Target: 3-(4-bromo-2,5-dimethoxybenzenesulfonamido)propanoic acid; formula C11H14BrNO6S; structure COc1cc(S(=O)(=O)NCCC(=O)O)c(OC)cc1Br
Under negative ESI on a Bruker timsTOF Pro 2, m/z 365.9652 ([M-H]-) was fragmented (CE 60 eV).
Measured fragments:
  [78.919, 100] [Br-]
  [77.966, 9] [NO2S-]
  [169.938, 6] [C6H3BrO-]
  [198.939, 5] [C7H4BrO2-]
  [199.934, 3]
  [214.934, 3]
  [171.000, 2]
Ion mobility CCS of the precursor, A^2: 168.5
